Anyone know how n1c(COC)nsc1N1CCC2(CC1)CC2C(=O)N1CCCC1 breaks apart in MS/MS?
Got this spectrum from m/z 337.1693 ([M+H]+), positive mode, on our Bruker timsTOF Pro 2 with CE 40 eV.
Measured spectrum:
```text
128.0281[1.00] = C4H6N3S+
195.0594[0.74] = C9H11N2OS+
234.0700[0.53] = C11H12N3OS+
84.0816[0.40] = C5H10N+
121.0659[0.39] = C8H9O+
208.0904[0.33] = C10H14N3S+
139.0219[0.26]
236.0857[0.26] = C11H14N3OS+
93.0705[0.24] = C7H9+
72.0816[0.22] = C4H10N+
126.0126[0.20] = C4H4N3S+
205.1340[0.19] = C12H17N2O+
```
